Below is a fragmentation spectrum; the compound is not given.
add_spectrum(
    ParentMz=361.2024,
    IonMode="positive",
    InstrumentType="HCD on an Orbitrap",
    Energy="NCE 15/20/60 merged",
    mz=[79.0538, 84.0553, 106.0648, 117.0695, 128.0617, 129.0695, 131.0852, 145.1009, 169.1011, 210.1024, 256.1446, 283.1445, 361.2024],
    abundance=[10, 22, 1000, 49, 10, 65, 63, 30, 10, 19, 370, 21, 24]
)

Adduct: [M+H]+
Formula: C22H24N4O
Smiles: c1cnccc1CCn1ccc(NC(=O)C2(c3ccccc3C)CCC2)n1
